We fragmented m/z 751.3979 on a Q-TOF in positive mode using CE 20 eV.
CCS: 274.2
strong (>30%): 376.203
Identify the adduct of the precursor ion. [2M+H]+. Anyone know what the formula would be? C23H25N3O2.
